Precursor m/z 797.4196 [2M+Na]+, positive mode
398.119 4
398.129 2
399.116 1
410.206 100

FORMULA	C21H29N3O4
FRAGMENTS	410.206 C21H29N3NaO4+
RDBE	9
INSTRUMENT	Bruker timsTOF Pro 2
COLLISION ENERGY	20 eV
CCS	271.9
